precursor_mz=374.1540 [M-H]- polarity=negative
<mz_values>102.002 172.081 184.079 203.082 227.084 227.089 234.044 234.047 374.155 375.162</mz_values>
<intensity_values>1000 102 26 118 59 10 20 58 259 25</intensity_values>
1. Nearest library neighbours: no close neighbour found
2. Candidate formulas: C19H25N3O3S (-1.0 ppm), C20H26NO4P (+3.5 ppm), C16H27Cl2N5O (+5.4 ppm), C14H31ClNO6P (+9.4 ppm), C13H25ClF3N5O2 (-9.6 ppm); 83 CHNOPSFCl formulas within 10 ppm
3. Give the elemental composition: C19H25N3O3S
4. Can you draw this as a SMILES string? CCOc1ccccc1-c1noc(CSCC(=O)NC2CCCCC2)n1
5. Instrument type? Bruker timsTOF Pro 2
6. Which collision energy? stepped 20/40/60 eV
7. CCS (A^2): 185.8
